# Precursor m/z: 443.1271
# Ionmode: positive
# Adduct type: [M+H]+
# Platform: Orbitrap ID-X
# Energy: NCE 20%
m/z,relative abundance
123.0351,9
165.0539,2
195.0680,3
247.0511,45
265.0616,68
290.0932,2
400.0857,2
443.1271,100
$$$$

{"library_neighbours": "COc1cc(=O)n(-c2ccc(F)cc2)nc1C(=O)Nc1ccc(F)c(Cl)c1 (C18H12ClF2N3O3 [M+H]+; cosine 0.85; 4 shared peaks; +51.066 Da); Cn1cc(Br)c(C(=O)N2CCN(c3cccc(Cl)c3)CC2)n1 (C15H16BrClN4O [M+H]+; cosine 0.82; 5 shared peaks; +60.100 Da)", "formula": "C22H20ClFN4O3", "smiles": "COc1cc(=O)n(-c2ccc(F)cc2)nc1C(=O)N1CCN(c2cccc(Cl)c2)CC1"}
